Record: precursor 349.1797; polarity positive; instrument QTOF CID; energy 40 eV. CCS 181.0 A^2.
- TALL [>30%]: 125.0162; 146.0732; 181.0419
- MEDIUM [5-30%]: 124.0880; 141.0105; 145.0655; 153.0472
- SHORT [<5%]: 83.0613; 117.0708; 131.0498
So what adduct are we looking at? [M+H]+
Which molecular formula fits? C18H25ClN4O
Proposed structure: CN(C)C(CNC1CCCOc2cc(Cl)ccc21)c1cnn(C)c1
Record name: 8-chloro-N-[2-(dimethylamino)-2-(1-methyl-1H-pyrazol-4-yl)ethyl]-2,3,4,5-tetrahydro-1-benzoxepin-5-amine
